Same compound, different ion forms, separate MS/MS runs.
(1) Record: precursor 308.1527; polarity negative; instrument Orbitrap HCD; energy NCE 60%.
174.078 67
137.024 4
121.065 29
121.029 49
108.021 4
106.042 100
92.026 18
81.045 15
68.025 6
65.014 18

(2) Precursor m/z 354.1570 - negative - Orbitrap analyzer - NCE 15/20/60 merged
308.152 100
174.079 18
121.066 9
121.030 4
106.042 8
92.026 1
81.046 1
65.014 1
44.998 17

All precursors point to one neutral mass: 309.1600 from 308.1527 as [M-H]-; 309.1588 from 354.1570 as [M+HCOO]-.
FORMULA	C17H19N5O
FRAGMENTS	from the [M-H]- precursor, 106.042 C5H4N3-; 92.026 C4H2N3-
SMILES	COc1cccc(CCNc2cc(-n3ccnc3C)ncn2)c1
